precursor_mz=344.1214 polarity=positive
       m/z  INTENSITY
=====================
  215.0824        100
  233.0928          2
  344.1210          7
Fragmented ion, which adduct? [M+H]+
What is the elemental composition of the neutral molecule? C18H15F2N3O2
Calculated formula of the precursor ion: C18H16F2N3O2+
Identify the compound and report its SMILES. COc1cccc(-c2nc(C(=O)Nc3ccc(F)cc3F)c(C)[nH]2)c1
Title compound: N-(2,4-difluorophenyl)-2-(3-methoxyphenyl)-5-methyl-1H-imidazole-4-carboxamide
Which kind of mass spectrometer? Bruker timsTOF Pro 2
Collision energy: 20 eV
CCS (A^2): 184.2
